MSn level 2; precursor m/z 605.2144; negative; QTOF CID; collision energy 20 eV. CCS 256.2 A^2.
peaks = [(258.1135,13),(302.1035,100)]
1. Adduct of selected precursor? [2M-H]-
2. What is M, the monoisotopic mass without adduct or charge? 303.1107
3. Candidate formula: C16H17NO5
4. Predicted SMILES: CC(C)OCc1cccc(NC(=O)c2cc(C(=O)O)co2)c1
